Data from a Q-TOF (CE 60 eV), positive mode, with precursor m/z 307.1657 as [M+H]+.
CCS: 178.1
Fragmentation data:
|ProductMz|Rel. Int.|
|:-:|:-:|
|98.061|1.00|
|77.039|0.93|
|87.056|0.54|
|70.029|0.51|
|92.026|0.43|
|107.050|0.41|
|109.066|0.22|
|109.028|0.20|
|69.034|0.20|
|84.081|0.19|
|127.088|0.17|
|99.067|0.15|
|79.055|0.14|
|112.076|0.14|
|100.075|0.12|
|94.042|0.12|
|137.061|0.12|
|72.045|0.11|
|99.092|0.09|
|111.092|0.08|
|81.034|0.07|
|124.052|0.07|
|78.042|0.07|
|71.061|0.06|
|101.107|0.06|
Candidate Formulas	C16H22N2O4 (+1.5 ppm), C17H18N6 (-2.8 ppm), C15H27ClO4 (-4.5 ppm), C10H23N6O3P (+4.9 ppm), C16H22F4O (-7.4 ppm); 24 CHNOPSFCl formulas within 10 ppm
Formula	C16H22N2O4
Fragments	109.066 C7H9O+, 109.028 C6H5O2+, 107.050 C7H7O+, 98.061 C5H8NO+, 92.026 C6H4O+, 87.056 C3H7N2O+, 77.039 C6H5+, 70.029 C3H4NO+
Diagnostic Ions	77.039 = phenyl
Groups	amide; lactam; methoxy; benzene ring; piperazine
Smiles	CCC1C(=O)NCCN1C(=O)CCOc1ccc(OC)cc1
